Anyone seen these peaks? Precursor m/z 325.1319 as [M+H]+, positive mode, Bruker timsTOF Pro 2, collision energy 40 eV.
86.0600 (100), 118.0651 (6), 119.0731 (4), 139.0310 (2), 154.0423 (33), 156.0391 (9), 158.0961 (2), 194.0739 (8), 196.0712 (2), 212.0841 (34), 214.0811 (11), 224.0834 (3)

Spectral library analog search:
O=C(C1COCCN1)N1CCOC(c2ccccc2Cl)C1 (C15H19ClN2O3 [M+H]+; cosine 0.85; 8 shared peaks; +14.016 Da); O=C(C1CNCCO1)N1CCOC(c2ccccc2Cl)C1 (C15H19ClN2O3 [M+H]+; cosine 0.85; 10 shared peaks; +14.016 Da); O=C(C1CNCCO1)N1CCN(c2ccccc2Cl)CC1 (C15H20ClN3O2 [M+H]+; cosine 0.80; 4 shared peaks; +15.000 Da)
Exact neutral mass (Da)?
324.1241
Which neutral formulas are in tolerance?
C16H21ClN2O3 (+1.7 ppm), C12H22F2N4S2 (-2.4 ppm), C15H18F2N4S (+8.0 ppm), C11H19ClF2N6O (-9.5 ppm), C12H22F5O2P (-9.7 ppm); 49 CHNOPSFCl formulas within 10 ppm
What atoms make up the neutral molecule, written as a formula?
C16H21ClN2O3
Formula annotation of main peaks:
212.0841 C11H15ClNO+, 154.0423 C8H9ClN+, 86.0600 C4H8NO+
Which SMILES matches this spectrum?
C1COC(C(=O)N2CC(c3ccccc3Cl)OCC2C)CN1
